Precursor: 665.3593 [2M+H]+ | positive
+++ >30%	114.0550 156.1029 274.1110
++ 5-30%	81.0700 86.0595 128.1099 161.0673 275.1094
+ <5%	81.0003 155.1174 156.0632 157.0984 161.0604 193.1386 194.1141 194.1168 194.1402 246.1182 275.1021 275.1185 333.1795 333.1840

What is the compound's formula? C15H28N2O4S
Fragment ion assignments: 333.1840 C15H29N2O4S+, 274.1110 C12H20NO4S+, 156.1029 C8H14NO2+, 114.0550 C5H8NO2+, 86.0595 C4H8NO+, 81.0700 C6H9+
Structure, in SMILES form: CC(C)NC(=O)CCCC(=O)NC1CCCC(S(C)(=O)=O)C1
So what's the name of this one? N'-(3-methanesulfonylcyclohexyl)-N-(propan-2-yl)pentanediamide
Instrument: Bruker timsTOF Pro 2
Energy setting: 60 eV
CCS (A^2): 242.3
